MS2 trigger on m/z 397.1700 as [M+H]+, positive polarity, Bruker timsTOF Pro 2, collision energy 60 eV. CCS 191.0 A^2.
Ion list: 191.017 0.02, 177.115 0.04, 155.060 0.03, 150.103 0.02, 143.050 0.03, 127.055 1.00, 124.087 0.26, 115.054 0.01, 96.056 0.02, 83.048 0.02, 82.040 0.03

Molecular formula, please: C21H24N4O2S. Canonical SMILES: O=S(=O)(c1cccc2ccccc12)N1CCCCC1c1nnc2n1CCCC2. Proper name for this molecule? 1-(naphthalene-1-sulfonyl)-2-{5H,6H,7H,8H-[1,2,4]triazolo[4,3-a]pyridin-3-yl}piperidine.
